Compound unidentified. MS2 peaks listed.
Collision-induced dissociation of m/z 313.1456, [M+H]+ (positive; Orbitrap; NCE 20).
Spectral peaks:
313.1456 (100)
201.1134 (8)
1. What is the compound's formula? C17H17FN4O
2. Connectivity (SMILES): Fc1ccc(OCCNc2nccn3nc(C4CC4)cc23)cc1
